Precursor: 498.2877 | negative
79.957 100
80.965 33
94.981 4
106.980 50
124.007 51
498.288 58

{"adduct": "[M-H]-", "neutral_mass": "499.2968", "candidate_formulas": "C24H43Cl2N7 (-1.4 ppm), C21H43ClFN5O5 (+2.6 ppm), C26H45NO6S (-3.6 ppm), C24H39F2N5O4 (-4.1 ppm); 51 CHNOPSFCl formulas within 5 ppm", "formula": "C26H45NO6S", "precursor_ion": "C26H44NO6S-", "diagnostic_ions": "124.007 = taurine; 79.957 = SO3 radical anion", "rdbe": "5", "np_class": "Terpenoids > Steroids > Cholane steroids", "groups": "amide, alcohol, sulfonic acid, steroid-type tetracycle", "smiles": "CC(CCC(=O)NCCS(=O)(=O)O)C1CCC2C3CCC4CC(O)CCC4(C)C3CC(O)C12C", "name": "Taurodeoxycholic acid", "instrument": "Orbitrap ID-X", "collision_energy": "NCE 75"}
